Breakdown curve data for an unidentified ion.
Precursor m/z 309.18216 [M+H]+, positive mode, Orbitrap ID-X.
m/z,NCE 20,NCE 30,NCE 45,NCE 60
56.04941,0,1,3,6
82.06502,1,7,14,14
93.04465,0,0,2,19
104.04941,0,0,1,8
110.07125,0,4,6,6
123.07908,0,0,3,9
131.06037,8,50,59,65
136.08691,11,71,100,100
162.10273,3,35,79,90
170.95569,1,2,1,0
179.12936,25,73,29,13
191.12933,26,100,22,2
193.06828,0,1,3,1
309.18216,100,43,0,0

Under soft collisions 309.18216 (C17H21N6+) leads; under hard collisions 136.08691 (C7H10N3+) leads.
What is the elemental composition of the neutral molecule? C17H20N6
Predicted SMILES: Cc1nccc(N2CCN(Cc3nc4ccccc4[nH]3)CC2)n1
